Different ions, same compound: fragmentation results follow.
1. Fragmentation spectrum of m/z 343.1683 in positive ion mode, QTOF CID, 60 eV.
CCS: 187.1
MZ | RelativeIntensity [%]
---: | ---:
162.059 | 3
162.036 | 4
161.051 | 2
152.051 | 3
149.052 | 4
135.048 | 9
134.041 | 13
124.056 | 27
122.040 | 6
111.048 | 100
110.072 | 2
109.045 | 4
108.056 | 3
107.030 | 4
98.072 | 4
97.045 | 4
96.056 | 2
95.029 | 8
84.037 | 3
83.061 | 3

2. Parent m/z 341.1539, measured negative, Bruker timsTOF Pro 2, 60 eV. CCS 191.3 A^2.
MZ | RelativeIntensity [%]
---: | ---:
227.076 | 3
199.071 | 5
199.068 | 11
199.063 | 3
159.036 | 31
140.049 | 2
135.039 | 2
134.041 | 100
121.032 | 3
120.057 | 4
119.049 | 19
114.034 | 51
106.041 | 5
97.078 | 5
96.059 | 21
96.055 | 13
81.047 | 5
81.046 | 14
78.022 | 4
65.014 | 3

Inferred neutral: 342.1610 from 343.1683 as [M+H]+, 342.1612 from 341.1539 as [M-H]-
{"formula": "C17H19FN6O", "fragments": "from the [M+H]+ precursor, 109.045 C7H6F+; 98.072 C4H8N3+; 97.045 C6H6F+; 95.029 C6H4F+", "smiles": "Cc1cc(NC(=O)c2cn(-c3ccc(F)cc3)nn2)n(C(C)(C)C)n1", "name": "N-(1-tert-butyl-3-methyl-1H-pyrazol-5-yl)-1-(4-fluorophenyl)-1H-1,2,3-triazole-4-carboxamide"}
